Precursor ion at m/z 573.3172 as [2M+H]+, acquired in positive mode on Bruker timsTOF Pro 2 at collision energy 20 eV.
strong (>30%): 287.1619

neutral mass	286.1542
formula	C14H18N6O
fragments	287.1619 C14H19N6O+
